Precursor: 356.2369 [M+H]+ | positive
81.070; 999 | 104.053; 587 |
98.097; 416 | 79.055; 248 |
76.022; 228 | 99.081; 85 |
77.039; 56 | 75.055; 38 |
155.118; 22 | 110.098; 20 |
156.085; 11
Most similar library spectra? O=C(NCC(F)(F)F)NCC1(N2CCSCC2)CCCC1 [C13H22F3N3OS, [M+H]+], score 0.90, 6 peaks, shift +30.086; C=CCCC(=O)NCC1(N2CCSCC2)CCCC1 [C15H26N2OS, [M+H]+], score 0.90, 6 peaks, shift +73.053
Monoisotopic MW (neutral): 355.2293
Elemental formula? C18H33N3O2S
Any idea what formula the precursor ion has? C18H34N3O2S+
Candidate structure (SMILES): O=C(CCC(C)C)NCC(=O)NCC1(N2CCSCC2)CCCC1
What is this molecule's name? 4-methyl-N-[({[1-(thiomorpholin-4-yl)cyclopentyl]methyl}carbamoyl)methyl]pentanamide
Instrument: Bruker timsTOF Pro 2
Which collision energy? 60 eV
CCS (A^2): 184.1
